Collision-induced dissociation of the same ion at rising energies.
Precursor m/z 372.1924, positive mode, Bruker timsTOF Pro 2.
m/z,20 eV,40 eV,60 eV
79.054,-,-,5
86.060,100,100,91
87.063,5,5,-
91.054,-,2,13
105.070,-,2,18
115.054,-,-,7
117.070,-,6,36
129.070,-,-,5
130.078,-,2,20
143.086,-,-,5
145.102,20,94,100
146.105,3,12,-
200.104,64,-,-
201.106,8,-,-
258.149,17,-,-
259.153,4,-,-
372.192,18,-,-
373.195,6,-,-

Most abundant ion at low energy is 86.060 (C4H8NO+); at high energy it is 145.102 (C11H13+).
Precursor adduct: [M+H]+. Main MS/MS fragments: 258.149 C16H20NO2+, 200.104 C8H14N3O3+, 145.102 C11H13+, 130.078 C10H10+, 117.070 C9H9+, 105.070 C8H9+, 91.054 C7H7+, 86.060 C4H8NO+. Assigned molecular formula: C20H25N3O4. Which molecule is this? 1-{3-[5-(methoxymethyl)-1,2,4-oxadiazol-3-yl]morpholin-4-yl}-2-(5,6,7,8-tetrahydronaphthalen-2-yl)ethan-1-one. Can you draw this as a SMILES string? COCc1nc(C2COCCN2C(=O)Cc2ccc3c(c2)CCCC3)no1.
